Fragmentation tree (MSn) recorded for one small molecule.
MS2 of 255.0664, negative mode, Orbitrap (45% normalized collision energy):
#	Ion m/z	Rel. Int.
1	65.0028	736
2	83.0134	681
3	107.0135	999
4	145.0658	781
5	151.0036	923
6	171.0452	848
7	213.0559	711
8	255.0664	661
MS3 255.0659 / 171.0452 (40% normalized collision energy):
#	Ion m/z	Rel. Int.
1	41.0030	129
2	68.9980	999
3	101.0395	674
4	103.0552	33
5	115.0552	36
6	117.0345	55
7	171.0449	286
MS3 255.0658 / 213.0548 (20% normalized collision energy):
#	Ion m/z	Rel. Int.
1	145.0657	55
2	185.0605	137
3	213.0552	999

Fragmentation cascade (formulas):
C15H11O4-, minus C2H2O gives C13H9O3-
Ionized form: [M-H]-. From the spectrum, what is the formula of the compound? C15H12O4. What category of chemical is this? Flavonoids / Flavans. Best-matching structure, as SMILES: O=C1CC(c2ccccc2)Oc2cc(O)cc(O)c21. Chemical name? Pinocembrin. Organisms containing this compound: Glycyrrhiza glabra, Boesenbergia rotunda, Populus candicans, Populus balsamifera and others.
